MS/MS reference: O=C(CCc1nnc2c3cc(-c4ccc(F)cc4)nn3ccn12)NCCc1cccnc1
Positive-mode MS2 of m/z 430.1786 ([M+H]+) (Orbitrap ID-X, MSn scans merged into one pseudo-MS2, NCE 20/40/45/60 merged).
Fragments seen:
63.0228;5 = C5H3+
90.0337;8 = C6H4N+
106.0650;21 = C7H8N+
117.0446;24
266.0837;100 = C14H9FN5+
280.0995;8 = C15H11FN5+
308.0942;94 = C16H11FN5O+
430.1781;85 = C23H21FN7O+
